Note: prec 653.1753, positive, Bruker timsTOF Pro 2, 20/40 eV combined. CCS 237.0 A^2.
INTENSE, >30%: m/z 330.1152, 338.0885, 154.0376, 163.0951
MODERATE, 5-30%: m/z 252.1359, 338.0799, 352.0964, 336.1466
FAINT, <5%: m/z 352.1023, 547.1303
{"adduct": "[2M+Na]+", "formula": "C14H18FNO4S", "smiles": "Cc1ccc(CS(=O)(=O)N(CC(=O)O)C2CCC2)cc1F"}
